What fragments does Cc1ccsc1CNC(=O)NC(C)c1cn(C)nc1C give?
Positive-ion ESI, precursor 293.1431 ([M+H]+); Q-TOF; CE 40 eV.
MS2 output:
m/z 166.0979  0.13 C8H12N3O+; 123.0922  1.00 C7H11N2+; 111.0266  0.11 C6H7S+; 97.0763  0.21 C5H9N2+; 82.0654  0.04; 70.0289  0.05 C3H4NO+.
